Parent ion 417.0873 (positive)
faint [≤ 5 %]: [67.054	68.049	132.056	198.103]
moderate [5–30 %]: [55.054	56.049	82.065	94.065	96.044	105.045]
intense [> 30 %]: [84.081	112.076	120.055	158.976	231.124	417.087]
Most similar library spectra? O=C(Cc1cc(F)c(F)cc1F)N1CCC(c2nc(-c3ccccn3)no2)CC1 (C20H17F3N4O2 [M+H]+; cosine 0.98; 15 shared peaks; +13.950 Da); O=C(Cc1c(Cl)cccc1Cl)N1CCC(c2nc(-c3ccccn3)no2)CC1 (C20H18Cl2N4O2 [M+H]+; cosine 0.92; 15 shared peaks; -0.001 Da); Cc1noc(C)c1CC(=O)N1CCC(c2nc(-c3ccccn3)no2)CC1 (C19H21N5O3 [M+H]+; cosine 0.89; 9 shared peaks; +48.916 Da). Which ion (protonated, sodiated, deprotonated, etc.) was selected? [M+H]+. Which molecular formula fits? C20H18Cl2N4O2. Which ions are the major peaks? 231.124 C12H15N4O+, 158.976 C7H5Cl2+, 120.055 C6H6N3+. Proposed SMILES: N1(C(=O)Cc2ccc(Cl)c(Cl)c2)CCC(c2nc(-c3ccccn3)no2)CC1. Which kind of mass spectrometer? Orbitrap ID-X. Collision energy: NCE 20/45/60 merged.
